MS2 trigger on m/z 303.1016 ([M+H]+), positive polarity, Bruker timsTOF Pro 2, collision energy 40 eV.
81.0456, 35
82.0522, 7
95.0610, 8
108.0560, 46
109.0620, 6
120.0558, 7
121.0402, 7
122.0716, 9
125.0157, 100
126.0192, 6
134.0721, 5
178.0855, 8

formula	C15H15ClN4O
fragments	178.0855 C8H10N4O+; 125.0157 C7H6Cl+; 122.0716 C6H8N3+; 108.0560 C5H6N3+; 81.0456 C4H5N2+
diagnostic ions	125.0157 = chlorobenzyl
smiles	O=C1CN(c2cnccn2)CCN1Cc1ccc(Cl)cc1
